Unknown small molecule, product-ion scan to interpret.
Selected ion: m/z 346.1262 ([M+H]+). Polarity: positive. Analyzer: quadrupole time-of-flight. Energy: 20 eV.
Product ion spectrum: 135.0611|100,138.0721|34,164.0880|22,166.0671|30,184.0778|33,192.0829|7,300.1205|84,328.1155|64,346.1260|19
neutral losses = H2O (water) to 328.1155; CH2O2 (formic acid (or H2O + CO)) to 300.1205
formula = C19H17F2NO3
smiles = O=C(O)C(CNC(=O)C1CCc2cc(F)ccc21)c1ccc(F)cc1
